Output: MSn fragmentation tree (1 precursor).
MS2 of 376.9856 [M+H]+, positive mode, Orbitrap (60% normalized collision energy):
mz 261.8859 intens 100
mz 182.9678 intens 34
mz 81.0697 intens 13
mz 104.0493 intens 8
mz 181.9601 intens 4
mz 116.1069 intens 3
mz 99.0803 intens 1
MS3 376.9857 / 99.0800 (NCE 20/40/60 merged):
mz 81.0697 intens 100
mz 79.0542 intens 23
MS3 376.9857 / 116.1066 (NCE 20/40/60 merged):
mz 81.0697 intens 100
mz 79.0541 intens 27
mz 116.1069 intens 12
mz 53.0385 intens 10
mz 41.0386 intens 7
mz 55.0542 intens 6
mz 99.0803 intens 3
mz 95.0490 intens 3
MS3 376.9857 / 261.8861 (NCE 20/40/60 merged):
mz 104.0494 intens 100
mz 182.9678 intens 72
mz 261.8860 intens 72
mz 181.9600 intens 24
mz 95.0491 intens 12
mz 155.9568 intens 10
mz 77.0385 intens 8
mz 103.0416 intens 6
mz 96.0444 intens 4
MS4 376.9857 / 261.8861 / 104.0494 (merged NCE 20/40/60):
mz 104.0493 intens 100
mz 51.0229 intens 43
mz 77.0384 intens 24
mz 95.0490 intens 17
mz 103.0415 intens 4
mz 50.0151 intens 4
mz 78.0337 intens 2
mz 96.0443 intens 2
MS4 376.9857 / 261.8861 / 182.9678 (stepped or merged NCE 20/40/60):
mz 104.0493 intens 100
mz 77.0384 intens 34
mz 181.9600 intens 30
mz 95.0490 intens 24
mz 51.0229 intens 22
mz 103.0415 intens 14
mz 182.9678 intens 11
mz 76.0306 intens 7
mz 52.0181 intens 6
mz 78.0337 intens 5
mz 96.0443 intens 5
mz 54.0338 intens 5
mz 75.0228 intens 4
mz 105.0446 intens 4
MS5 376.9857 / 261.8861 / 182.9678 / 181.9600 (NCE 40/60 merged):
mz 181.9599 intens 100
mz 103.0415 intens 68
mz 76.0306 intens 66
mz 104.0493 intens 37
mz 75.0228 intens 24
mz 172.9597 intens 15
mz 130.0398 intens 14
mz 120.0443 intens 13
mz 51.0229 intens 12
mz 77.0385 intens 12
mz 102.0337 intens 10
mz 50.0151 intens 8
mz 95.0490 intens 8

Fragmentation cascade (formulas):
C13H19Br2N2O+, minus C7H8Br2N2 gives C6H11O+
C13H19Br2N2O+, minus C7H5Br2N gives C6H14NO+
C13H19Br2N2O+, minus C6H13NO gives C7H6Br2N+, minus Br gives C7H6BrN+, minus H gives C7H5BrN+
MolecularFormula: C13H18Br2N2O
Which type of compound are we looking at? Benzenoids > Benzene and substituted derivatives > Phenylmethylamines
Structure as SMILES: c1c(Br)cc(CNC2CCC(O)CC2)c(N)c1Br
Give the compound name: trans-4-[(2-amino-3,5-dibromophenyl)methylamino]cyclohexan-1-ol
